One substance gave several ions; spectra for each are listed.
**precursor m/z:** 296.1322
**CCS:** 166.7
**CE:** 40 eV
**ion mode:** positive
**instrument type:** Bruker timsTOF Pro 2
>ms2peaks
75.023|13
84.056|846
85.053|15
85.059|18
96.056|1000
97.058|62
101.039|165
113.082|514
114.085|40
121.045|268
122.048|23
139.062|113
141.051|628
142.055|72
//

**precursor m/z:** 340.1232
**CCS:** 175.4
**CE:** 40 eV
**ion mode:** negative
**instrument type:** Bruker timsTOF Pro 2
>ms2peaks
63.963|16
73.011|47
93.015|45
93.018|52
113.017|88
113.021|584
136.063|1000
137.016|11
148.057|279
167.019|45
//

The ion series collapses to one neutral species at 295.1249 from 296.1322 as [M+H]+, 295.1250 from 340.1232 as [M+HCOO]-.
Formula	C13H15F2N5O
Fragments	from the [M+H]+ precursor, 141.051 C8H7F2+, 121.045 C8H6F+, 113.082 C4H9N4+, 96.056 C4H6N3+, 84.056 C3H6N3+
Smiles	CC(NC(=O)NCc1ncnn1C)c1ccc(F)cc1F
Name	1-[1-(2,4-difluorophenyl)ethyl]-3-[(1-methyl-1H-1,2,4-triazol-5-yl)methyl]urea
